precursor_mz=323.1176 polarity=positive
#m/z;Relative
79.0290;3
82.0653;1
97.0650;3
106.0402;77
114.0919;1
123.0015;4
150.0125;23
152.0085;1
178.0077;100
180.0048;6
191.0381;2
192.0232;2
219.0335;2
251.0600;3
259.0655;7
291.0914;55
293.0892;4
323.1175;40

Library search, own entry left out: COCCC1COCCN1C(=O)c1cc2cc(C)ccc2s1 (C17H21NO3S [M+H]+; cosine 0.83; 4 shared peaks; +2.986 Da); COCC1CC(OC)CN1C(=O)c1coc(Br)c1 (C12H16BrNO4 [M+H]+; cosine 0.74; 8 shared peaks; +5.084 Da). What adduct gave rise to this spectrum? [M+H]+. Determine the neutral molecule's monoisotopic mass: 322.1100. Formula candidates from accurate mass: C8H17F3N4O6 (+0.9 ppm), C14H18N4O3S (+1.1 ppm), C8H20F2N4O5S (-6.0 ppm); 60 CHNOPSFCl formulas within 10 ppm. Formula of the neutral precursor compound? C14H18N4O3S. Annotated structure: COCC1CC(OC)CN1C(=O)c1csc(-c2ncc[nH]2)n1. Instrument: Bruker timsTOF Pro 2. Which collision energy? 20/40/60 eV combined. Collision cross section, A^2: 172.5.
